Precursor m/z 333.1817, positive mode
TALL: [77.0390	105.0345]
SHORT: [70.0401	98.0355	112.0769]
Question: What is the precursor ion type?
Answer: [M+H]+
Question: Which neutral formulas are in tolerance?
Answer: C18H24N2O4 (+2.5 ppm), C16H29FN2S2 (-3.6 ppm), C12H25N6O3P (+5.6 ppm), C8H26Cl2N10 (+7.6 ppm); 36 CHNOPSFCl formulas within 10 ppm
Question: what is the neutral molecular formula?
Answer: C18H24N2O4
Question: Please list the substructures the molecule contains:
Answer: carboxylic acid, amide, benzene ring, piperidine
Question: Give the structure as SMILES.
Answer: CC(C)C(NC(=O)C1CCN(C(=O)c2ccccc2)CC1)C(=O)O
Question: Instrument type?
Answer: Bruker timsTOF Pro 2
Question: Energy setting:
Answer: 60 eV
Question: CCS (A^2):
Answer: 181.2
